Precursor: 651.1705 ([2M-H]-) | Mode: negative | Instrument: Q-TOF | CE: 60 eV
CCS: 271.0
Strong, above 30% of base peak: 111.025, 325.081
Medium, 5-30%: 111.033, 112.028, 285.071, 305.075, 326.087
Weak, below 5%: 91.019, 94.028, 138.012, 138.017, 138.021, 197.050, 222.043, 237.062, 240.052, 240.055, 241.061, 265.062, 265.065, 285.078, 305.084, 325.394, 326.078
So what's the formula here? C15H13F3N2O3
Fragmentation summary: 325.081 C15H12F3N2O3-, 305.075 C15H11F2N2O3-, 111.025 C6H4FO-, 91.019 C6H3O-
SMILES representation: O=C(NCc1cccc(OCC(F)F)n1)c1ccc(O)cc1F
